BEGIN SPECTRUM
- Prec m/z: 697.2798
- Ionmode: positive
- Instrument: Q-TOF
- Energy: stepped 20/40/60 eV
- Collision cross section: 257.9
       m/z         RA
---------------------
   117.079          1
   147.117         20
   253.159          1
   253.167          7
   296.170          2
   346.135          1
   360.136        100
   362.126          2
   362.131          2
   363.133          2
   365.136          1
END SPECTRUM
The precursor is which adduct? [2M+Na]+. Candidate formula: C16H23N3O3S. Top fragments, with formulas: 147.117 C11H15+. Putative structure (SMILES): n1nc(O)n(CCC)c1S(=O)(=O)Cc1ccc(C(C)(C)C)cc1.
